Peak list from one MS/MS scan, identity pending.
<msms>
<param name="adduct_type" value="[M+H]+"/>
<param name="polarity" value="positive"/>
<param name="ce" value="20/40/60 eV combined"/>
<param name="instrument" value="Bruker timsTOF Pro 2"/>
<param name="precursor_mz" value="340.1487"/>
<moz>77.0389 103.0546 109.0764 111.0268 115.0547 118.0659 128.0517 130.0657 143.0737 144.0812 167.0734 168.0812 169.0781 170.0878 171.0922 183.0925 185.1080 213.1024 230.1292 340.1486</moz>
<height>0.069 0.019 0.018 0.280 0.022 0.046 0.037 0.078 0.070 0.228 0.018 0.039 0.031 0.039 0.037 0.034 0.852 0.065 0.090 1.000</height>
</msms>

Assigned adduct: [M+H]+. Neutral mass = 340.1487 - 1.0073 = 339.1414 Da.
Accurate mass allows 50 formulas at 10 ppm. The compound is C19H21N3OS (+2.6 ppm, 11 rings plus double bonds).
Explaining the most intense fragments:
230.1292 C13H16N3O+, loss of C6H6S
213.1024 C13H13N2O+, loss of C6H9NS
185.1080 C12H13N2+, loss of C7H9NOS
111.0268 C6H7S+, loss of C13H15N3O
77.0389 C6H5+, loss of C13H17N3OS; phenyl
Substructure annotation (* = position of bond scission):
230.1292 *NC(=O)Cc1c(C)nn(-c2ccccc2)c1C
213.1024 *C(=O)Cc1c(C)nn(-c2ccccc2)c1C
185.1080 *Cc1c(C)nn(-c2ccccc2)c1C
111.0268 *CCc1cccs1
Answer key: 2-(3,5-dimethyl-1-phenyl-1H-pyrazol-4-yl)-N-[2-(thiophen-2-yl)ethyl]acetamide (C19H21N3OS); SMILES Cc1nn(-c2ccccc2)c(C)c1CC(=O)NCCc1cccs1
